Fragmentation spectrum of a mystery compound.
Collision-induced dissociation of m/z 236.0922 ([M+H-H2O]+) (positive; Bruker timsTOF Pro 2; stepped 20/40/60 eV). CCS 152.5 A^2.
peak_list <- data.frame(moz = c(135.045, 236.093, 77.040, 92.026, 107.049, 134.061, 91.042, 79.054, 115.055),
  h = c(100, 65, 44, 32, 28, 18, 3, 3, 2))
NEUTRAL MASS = 253.0950
PRECURSOR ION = C12H14NO4+
FRAGMENTS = 135.045 C8H7O2+; 134.061 C8H8NO+; 107.049 C7H7O+; 92.026 C6H4O+; 91.042 C6H5N+; 79.054 C6H7+; 77.040 C6H5+
DIAGNOSTIC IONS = 135.045 = methylenedioxybenzyl or methoxybenzoyl; 77.040 = phenyl
FORMULA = C12H15NO5
RDBE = 6
GROUPS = carboxylic acid; amide; alcohol; methoxy; benzene ring
SMILES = COc1cccc(C(=O)NCC(C)(O)C(=O)O)c1
